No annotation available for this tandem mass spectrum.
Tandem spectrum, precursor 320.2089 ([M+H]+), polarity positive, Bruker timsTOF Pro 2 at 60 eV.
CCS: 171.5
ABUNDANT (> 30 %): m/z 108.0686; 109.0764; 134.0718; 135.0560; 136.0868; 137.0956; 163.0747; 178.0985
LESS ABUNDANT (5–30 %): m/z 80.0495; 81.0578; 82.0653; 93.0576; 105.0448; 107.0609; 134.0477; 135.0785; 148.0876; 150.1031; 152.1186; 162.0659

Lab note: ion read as [M+H]+, so M = 320.2089 - 1.0073 = 319.2016 Da.
Note: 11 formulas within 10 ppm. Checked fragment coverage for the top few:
C13H26FN5O3 -1.1 ppm, 48%
C16H25N5O2 +2.5 ppm, 96%
C11H26ClN9 +5.2 ppm, 75%
C11H23F2N9 -8.8 ppm, 56%
With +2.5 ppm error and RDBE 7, C16H25N5O2 fits the fragments better than the alternatives.
With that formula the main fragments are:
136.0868 C7H10N3+, loss of C9H16N2O2
135.0560 C7H7N2O+, loss of C9H19N3O
134.0718 C7H8N3+, loss of C9H18N2O2
109.0764 C6H9N2+, loss of C10H17N3O2
108.0686 C6H8N2+, loss of C10H18N3O2
Note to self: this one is Cc1ccc(NC(=O)NCCC2CC(=O)N(C)C2)c(N(C)C)n1, C16H25N5O2.
